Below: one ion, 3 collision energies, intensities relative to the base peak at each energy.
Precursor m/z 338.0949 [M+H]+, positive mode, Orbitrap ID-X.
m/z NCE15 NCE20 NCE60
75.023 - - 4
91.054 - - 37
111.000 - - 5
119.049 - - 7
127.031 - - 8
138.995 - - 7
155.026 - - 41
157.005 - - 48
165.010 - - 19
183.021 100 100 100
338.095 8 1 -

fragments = 183.021 C9H8ClO2+; 165.010 C9H6ClO+; 157.005 C7H6ClO2+; 155.026 C8H8ClO+; 91.054 C7H7+
formula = C17H17ClFNO3
smiles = OC(CNCc1cc(Cl)c2c(c1)OCCO2)c1ccccc1F
